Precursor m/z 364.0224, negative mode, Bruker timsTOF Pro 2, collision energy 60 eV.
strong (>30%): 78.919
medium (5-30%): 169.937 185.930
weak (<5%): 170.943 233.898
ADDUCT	[M-H]-
FORMULA	C13H20BrNO4S
SMILES	CCCOc1cc(S(=O)(=O)NC(CC)CO)ccc1Br
